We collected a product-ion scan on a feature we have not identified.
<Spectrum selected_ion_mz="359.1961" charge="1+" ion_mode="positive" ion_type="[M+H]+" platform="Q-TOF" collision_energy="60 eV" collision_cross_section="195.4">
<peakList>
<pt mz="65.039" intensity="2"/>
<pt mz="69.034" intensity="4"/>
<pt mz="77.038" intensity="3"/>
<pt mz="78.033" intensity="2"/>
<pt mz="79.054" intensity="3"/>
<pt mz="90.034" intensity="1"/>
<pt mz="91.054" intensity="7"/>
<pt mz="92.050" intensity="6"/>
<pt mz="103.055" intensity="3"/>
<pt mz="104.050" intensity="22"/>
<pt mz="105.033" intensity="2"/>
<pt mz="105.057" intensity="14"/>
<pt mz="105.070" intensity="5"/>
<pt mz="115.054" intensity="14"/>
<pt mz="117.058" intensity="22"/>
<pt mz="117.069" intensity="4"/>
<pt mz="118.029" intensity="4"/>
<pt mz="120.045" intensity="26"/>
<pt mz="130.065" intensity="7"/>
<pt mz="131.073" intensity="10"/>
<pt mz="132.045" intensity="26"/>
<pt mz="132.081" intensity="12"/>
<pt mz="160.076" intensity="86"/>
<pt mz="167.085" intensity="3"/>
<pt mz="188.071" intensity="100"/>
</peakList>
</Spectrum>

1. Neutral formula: C20H26N2O4
2. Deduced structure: CC1CC(C)CN(C(=O)COC(=O)c2ccc(N3CCCC3=O)cc2)C1
